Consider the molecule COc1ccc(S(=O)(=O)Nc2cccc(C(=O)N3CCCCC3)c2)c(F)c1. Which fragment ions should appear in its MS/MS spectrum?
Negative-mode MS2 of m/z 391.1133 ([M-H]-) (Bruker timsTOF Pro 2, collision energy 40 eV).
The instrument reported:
#mass	I	ion
312.128	100
292.121	63
391.113	48	C19H20FN2O4S-
272.109	47
202.044	17
311.120	12
229.055	10
181.054	9
203.119	7	C12H15N2O-
371.108	6	C19H19N2O4S-
252.103	6
218.098	6
277.134	5
291.113	5
286.018	5	C14H8NO4S-
265.110	4
309.124	4
305.129	3
202.111	3	C12H14N2O-
200.052	3
